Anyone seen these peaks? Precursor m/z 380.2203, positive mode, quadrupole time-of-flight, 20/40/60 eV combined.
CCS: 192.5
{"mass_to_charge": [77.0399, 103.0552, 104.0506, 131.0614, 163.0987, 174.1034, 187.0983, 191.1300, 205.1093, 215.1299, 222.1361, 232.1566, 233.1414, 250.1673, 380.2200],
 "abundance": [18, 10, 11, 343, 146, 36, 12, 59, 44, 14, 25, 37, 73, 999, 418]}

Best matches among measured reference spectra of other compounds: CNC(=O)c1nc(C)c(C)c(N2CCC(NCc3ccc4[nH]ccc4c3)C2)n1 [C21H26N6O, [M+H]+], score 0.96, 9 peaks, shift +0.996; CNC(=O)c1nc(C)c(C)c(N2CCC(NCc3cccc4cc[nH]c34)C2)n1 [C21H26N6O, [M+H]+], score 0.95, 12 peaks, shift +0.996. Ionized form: [M+H]+. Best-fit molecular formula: C20H25N7O. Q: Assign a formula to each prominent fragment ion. 250.1673 C12H20N5O+, 233.1414 C12H17N4O+, 232.1566 C12H18N5+, 205.1093 C10H13N4O+, 191.1300 C10H15N4+, 174.1034 C10H12N3+, 163.0987 C8H11N4+, 131.0614 C8H7N2+. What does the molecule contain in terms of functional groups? amide; secondary amine; benzene ring; pyrrolidine; pyrazole; pyrimidine. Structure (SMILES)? CNC(=O)c1nc(C)c(C)c(N2CCC(NCc3cccc4cn[nH]c34)C2)n1. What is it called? 4-[(3R)-3-{[(1H-indazol-7-yl)methyl]amino}pyrrolidin-1-yl]-N,5,6-trimethylpyrimidine-2-carboxamide.
